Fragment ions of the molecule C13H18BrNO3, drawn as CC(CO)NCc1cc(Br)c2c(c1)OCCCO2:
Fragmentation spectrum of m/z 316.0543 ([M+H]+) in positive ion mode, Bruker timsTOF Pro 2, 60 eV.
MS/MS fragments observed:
# abundant [over 30%]
75.023,76.030,77.038,78.046,154.949,200.955,212.955
# less abundant [5 to 30%]
91.054,115.054,133.064,182.944
Ion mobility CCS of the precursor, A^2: 169.0
